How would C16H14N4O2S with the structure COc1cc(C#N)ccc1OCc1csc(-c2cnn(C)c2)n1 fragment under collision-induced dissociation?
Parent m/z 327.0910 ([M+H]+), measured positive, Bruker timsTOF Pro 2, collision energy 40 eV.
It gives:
strong (>30%): 108.056 178.044 179.052
medium (5-30%): 70.996 134.072
weak (<5%): 90.035 130.028 137.018 138.025 162.011 163.020 164.027 187.051
Collision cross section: 178.5
